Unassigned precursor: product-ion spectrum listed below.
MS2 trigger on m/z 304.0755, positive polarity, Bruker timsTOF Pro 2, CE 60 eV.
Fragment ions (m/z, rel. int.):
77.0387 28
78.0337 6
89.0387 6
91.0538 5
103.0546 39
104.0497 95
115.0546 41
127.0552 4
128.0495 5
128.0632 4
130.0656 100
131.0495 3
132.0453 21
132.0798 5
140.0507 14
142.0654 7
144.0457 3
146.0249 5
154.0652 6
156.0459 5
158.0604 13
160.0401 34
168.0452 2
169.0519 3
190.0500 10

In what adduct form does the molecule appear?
[M+H]+
Monoisotopic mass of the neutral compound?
303.0678
What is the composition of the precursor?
C14H14N3O3S+
Major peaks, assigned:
130.0656 C9H8N+; 115.0546 C9H7+; 104.0497 C7H6N+
What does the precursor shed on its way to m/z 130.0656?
C5H6N2O3S
Formula:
C14H13N3O3S
In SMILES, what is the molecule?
O=C(OC)c1cccc2c1CCCN2C(=O)c1cnns1
Which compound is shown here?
methyl 1-(1,2,3-thiadiazole-5-carbonyl)-1,2,3,4-tetrahydroquinoline-5-carboxylate
